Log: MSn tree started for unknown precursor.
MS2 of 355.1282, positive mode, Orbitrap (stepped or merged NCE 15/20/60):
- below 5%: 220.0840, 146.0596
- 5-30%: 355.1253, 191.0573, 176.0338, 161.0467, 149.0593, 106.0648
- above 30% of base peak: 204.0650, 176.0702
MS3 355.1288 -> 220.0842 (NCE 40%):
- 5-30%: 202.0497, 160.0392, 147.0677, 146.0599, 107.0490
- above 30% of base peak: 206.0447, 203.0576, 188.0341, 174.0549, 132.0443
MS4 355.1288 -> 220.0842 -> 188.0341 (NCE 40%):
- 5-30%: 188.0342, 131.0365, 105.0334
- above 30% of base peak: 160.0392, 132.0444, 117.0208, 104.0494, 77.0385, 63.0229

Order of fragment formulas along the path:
C19H19N2O5+ -(C8H7O2)-> C11H12N2O3+ -(CH6N)-> C10H6NO3+
Adduct: [M+H]+
Formula: C19H18N2O5
Smiles: COc1ccc(OC)c2[nH]c(C(=O)NC(C(=O)O)c3ccccc3)cc12
